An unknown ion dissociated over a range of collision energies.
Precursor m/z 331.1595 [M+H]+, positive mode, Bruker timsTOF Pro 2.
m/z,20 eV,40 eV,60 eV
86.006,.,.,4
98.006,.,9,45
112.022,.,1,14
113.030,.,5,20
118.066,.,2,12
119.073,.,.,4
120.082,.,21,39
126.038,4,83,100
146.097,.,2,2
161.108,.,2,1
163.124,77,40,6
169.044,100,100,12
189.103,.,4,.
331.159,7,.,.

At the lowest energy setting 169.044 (C7H9N2OS+) is the base peak; at the highest, 126.038 (C6H8NS+) is.
FRAGMENTS: 169.044 C7H9N2OS+, 163.124 C10H15N2+, 126.038 C6H8NS+, 120.082 C8H10N+, 118.066 C8H8N+, 113.030 C5H7NS+, 112.022 C5H6NS+, 98.006 C4H4NS+
FORMULA: C17H22N4OS
SMILES: CC(CNC(=O)N1CCN(c2ccccc2)CC1)c1nccs1
